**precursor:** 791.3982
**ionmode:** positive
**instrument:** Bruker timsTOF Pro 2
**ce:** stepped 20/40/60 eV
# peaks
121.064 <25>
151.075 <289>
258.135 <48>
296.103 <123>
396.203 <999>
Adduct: [2M+H]+
Predicted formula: C21H25N5O3
Structure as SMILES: COc1cc(OC)ccc1Cn1ncc2cc(C(=O)N3CCCNCC3)cnc21
